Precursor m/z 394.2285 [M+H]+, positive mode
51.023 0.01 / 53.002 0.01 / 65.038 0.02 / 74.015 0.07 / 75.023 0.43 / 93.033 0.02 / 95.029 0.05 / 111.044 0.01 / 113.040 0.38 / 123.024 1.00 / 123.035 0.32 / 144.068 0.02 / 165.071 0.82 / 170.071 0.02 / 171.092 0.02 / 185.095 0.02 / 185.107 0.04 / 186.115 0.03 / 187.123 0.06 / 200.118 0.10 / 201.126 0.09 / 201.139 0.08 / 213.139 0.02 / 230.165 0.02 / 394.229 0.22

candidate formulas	C17H36N3O3PS (-0.7 ppm), C24H28FN3O (-1.1 ppm), C16H30ClF2N7 (-1.8 ppm), C26H32ClN (-2.8 ppm), C19H37ClNO3P (+3.2 ppm); 23 CHNOPSFCl formulas within 5 ppm
formula	C24H28FN3O
precursor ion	C24H29FN3O+
fragments	165.071 C10H10FO+; 123.024 C7H4FO+; 75.023 C6H3+
groups	ketone, tertiary amine, aniline nitrogen, benzene ring, piperidine, aryl fluoride
smiles	CN1CCN2c3c(cccc31)C1CN(CCCC(=O)c3ccc(F)cc3)CCC12
name	lumateperone
instrument	Orbitrap ID-X, MSn scans merged into one pseudo-MS2
collision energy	merged NCE 20/40/45/60
